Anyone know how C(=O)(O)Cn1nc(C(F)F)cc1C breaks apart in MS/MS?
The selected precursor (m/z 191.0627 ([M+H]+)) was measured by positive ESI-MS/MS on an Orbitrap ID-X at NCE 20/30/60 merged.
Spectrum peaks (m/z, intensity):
strong (>30%): 145.057 191.063
medium (5-30%): 54.034 71.029 95.060 116.030
weak (<5%): 51.004 51.023 57.013 68.049 77.019 78.033 95.049 97.044 98.040
